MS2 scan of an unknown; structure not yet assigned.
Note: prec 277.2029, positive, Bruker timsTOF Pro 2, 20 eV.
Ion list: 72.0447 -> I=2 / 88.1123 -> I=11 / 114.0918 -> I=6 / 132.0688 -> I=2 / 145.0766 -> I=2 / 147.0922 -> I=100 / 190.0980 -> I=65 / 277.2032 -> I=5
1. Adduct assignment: [M+H]+
2. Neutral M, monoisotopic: 276.1950
3. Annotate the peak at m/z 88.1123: C5H14N+
4. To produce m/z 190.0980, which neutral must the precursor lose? C5H13N
5. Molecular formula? C15H24N4O
6. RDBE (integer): 6
7. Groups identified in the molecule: urea; pyrimidine
8. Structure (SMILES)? CCN(C(=O)NC(c1nccc(C)n1)C1CC1)C(C)C
